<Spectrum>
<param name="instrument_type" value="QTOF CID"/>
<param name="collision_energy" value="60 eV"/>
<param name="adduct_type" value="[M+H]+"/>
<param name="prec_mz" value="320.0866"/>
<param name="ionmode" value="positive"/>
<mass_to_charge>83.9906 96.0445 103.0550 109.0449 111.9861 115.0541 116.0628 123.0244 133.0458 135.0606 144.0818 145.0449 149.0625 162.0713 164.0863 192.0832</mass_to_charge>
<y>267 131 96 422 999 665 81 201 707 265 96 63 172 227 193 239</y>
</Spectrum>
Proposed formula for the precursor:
C15H15FN3O2S+
Neutral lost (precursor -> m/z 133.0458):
C6H9N3O2S
Which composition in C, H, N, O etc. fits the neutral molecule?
C15H14FN3O2S
RDB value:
10
Substructures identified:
amide; lactam; benzene ring; thiazole; aryl fluoride
Suggested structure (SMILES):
CN1C(=O)CC(NC(=O)c2cscn2)C1c1ccc(F)cc1
